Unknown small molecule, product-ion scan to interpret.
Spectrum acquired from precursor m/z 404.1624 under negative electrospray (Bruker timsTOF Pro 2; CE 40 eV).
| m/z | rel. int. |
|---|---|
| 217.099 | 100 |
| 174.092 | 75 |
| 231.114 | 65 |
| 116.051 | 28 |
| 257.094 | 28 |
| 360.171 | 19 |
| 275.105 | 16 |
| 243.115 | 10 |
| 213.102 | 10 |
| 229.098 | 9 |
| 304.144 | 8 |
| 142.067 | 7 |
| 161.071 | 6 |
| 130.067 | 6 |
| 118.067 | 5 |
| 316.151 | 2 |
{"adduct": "[M-H]-", "formula": "C23H23N3O4", "smiles": "O=C(NC(Cc1c[nH]c2ccccc12)C(=O)O)c1ccc(N2CCCCC2=O)cc1"}
